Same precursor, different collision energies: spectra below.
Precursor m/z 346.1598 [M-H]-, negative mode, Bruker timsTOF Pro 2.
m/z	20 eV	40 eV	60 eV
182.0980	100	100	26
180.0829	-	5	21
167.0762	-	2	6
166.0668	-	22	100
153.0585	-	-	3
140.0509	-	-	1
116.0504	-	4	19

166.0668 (C12H8N-) becomes the base peak at high energy, while 182.0980 (C13H12N-) holds that role at low energy.
1. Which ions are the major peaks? 182.0980 C13H12N-, 180.0829 C13H10N-, 166.0668 C12H8N-, 116.0504 C8H6N-
2. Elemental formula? C18H25N3O2S
3. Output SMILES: CCN(CC)S(=O)(=O)N1CC=C(c2c(C)[nH]c3ccccc23)CC1
